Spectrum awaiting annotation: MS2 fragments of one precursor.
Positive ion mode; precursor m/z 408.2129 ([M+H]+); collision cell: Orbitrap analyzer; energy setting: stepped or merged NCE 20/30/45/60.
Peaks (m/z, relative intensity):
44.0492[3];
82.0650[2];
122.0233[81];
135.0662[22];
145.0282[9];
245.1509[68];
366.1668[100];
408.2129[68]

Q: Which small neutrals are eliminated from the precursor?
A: C3H6 (propene) to 366.1668
Q: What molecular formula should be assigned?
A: C21H25N7O2
Q: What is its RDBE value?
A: 13
Q: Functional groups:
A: amide; aniline nitrogen; pyridine; pyrrolidine
Q: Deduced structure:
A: Cc1nnc2ccc(N3CC4CN(C(=O)c5ccc(OC(C)C)nc5)CC4C3)nn12
